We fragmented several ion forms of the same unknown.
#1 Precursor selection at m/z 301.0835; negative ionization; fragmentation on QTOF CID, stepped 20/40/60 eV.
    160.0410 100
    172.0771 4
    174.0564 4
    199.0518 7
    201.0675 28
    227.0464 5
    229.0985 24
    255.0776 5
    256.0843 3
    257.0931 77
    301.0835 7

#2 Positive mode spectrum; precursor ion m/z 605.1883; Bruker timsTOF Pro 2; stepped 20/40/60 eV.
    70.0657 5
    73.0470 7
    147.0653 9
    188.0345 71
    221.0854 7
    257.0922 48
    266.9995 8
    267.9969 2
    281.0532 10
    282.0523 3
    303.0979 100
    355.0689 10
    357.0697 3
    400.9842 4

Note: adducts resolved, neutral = 302.0908 from 301.0835 as [M-H]-, 302.0905 from 605.1883 as [2M+H]+.
Based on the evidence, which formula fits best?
C15H14N2O5
Annotated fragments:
from the [M-H]- precursor, 257.0931 C14H13N2O3-; 229.0985 C13H13N2O2-; 201.0675 C11H9N2O2-; 199.0518 C11H7N2O2-; 160.0410 C9H6NO2-
Structural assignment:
CN1C(=O)c2ccc(C(=O)N3CCCC3C(=O)O)cc2C1=O
